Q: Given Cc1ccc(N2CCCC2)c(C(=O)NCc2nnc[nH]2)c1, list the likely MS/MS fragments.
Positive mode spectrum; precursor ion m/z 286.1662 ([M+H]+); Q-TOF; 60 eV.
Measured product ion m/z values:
large (above 30% of base peak): 128.062 154.065 155.073. medium (5-30%): 91.054 115.055 127.054 130.066 144.081 146.060 168.081 170.097.
